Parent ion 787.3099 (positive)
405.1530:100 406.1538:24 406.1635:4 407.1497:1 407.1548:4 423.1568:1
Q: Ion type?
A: [2M+Na]+
Q: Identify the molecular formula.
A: C18H21F3N4O2
Q: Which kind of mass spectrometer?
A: Bruker timsTOF Pro 2
Q: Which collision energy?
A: 40 eV
Q: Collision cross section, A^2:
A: 282.5
